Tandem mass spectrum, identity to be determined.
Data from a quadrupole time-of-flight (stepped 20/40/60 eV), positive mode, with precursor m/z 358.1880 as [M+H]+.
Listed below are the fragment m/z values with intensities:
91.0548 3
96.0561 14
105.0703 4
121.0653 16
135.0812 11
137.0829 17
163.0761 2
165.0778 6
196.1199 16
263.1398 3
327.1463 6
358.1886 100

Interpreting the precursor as [M+H]+ gives M = 358.1880 - 1.0073, i.e. 357.1807 Da.
formula_candidates=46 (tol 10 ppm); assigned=C18H23N5O3; error=+1.8 ppm; rdbe=10
Going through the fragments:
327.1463 C17H19N4O3+, loss of methylamine (CH5N)
196.1199 C8H14N5O+, loss of C10H10O2
165.0778 C7H9N4O+, loss of C11H15NO2
137.0829 C6H9N4+, loss of C12H15NO3
135.0812 C9H11O+, loss of C9H13N5O2
121.0653 C8H9O+, loss of C10H15N5O2
105.0703 C8H9+, loss of C10H15N5O3
96.0561 C4H6N3+, loss of C14H18N2O3
91.0548 C7H7+, loss of C11H17N5O3; benzyl/tropylium
Which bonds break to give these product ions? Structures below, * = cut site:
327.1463 *C(=O)C1Cn2c(C)nnc2CN1C(=O)CCc1cccc(OC)c1
196.1199 *N1Cc2nnc(C)n2CC1C(=O)NC
137.0829 *C1Cn2c(C)nnc2CN1*
135.0812 *CCc1cccc(OC)c1
Spectrum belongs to 7-[3-(3-methoxyphenyl)propanoyl]-N,3-dimethyl-5H,6H,7H,8H-[1,2,4]triazolo[4,3-a]pyrazine-6-carboxamide (C18H23N5O3); structure given as CNC(=O)C1Cn2c(C)nnc2CN1C(=O)CCc1cccc(OC)c1.
